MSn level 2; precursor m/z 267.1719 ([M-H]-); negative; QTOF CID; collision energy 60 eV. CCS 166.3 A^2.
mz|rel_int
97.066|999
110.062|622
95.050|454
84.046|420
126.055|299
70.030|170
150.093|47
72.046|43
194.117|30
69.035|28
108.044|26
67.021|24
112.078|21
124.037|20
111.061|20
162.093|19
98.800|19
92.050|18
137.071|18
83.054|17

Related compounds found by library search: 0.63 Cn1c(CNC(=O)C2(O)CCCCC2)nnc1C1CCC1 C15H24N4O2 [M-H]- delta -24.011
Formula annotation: C14H24N2O3
Which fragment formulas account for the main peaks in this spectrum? 110.062 C6H8NO-; 97.066 C6H9O-; 95.050 C6H7O-
Putative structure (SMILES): CC1(C(=O)NCC2(CO)CCCC2)CCC(=O)NC1
